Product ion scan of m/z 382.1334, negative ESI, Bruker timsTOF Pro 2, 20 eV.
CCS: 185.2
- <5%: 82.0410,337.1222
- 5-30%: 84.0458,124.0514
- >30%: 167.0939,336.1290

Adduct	[M+HCOO]-
Formula	C15H17F2N5O2
Groups	urea, benzene ring, morpholine, aryl fluoride
Smiles	Cn1cnnc1C1CN(C(=O)NCc2ccc(F)c(F)c2)CCO1
Name	N-[(3,4-difluorophenyl)methyl]-2-(4-methyl-4H-1,2,4-triazol-3-yl)morpholine-4-carboxamide
